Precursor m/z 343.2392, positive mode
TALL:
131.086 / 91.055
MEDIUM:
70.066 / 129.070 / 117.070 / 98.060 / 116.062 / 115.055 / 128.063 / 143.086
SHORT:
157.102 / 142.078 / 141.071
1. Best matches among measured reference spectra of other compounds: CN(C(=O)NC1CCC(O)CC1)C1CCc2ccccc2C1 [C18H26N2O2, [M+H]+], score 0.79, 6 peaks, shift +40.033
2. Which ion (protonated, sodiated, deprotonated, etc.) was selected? [M+H]+
3. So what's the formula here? C21H30N2O2
4. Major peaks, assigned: 131.086 C10H11+, 91.055 C7H7+, 70.066 C4H8N+
5. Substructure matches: urea; benzene ring; pyrrolidine
6. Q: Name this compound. N-[(3-methyloxetan-3-yl)methyl]-2-[(1,2,3,4-tetrahydronaphthalen-1-yl)methyl]pyrrolidine-1-carboxamide
7. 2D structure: C1CCC(CC2CCCN2C(=O)NCC2(C)COC2)c2ccccc21
8. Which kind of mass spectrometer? Bruker timsTOF Pro 2
9. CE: 60 eV
10. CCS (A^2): 180.2
